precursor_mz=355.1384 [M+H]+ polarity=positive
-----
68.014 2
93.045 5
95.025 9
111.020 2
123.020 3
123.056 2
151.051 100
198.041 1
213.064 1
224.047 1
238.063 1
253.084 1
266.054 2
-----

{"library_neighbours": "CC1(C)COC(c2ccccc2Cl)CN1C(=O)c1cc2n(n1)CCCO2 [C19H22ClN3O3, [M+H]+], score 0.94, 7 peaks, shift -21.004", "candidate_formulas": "C17H21F2N2O2P (+0.7 ppm), C16H17F3N4O2 (+2.2 ppm), C11H24ClN6O3P (-7.0 ppm), C10H22ClF3N4O4 (+8.3 ppm); 83 CHNOPSFCl formulas within 10 ppm", "formula": "C16H17F3N4O2", "precursor_ion": "C16H18F3N4O2+", "fragments": "151.051 C7H7N2O2+", "groups": "amide, aniline nitrogen, benzene ring, pyrazole, trifluoromethyl", "smiles": "CN(C)c1ccc(C(F)(F)F)cc1NC(=O)c1cc2n(n1)CCCO2", "instrument": "Bruker timsTOF Pro 2", "collision_energy": "60 eV", "ccs": "181.8"}
